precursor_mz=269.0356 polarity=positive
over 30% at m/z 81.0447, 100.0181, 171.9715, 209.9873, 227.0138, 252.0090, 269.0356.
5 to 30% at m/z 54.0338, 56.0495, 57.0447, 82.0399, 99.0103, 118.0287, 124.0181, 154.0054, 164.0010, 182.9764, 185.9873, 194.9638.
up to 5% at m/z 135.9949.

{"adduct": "[M+H]+", "candidate_formulas": "C11H10Cl2N4 (+0.3 ppm), C10H9F4O2P (+2.6 ppm), C11H6F2N2O4 (-4.6 ppm); 22 CHNOPSFCl formulas within 5 ppm", "formula": "C11H10Cl2N4", "precursor_ion": "C11H11Cl2N4+", "fragments": "252.0090 C11H8Cl2N3+", "class": "Pyrimidines and pyrimidine derivatives", "smiles": "CNc1cc(-c2cccc(Cl)c2Cl)nc(N)n1", "instrument": "Orbitrap ID-X, MSn scans merged into one pseudo-MS2", "collision_energy": "NCE 20/40/60 merged"}
